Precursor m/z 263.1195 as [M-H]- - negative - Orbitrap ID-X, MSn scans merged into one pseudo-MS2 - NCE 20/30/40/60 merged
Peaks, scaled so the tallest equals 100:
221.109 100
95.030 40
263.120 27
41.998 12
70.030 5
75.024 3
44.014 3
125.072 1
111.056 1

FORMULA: C14H17FN2O2
PRECURSOR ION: C14H16FN2O2-
SMILES: CC(=O)N1CCC(NC(=O)c2ccc(F)cc2)CC1
